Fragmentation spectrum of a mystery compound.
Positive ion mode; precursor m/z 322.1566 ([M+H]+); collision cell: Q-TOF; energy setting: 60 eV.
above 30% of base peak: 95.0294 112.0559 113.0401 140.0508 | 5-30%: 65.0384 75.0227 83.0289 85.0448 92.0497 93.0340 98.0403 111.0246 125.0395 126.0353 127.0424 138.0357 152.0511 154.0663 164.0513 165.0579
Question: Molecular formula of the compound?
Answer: C16H20FN3O3
Question: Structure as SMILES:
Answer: CCc1noc(CNc2cc(F)ccc2OCC2CCCO2)n1
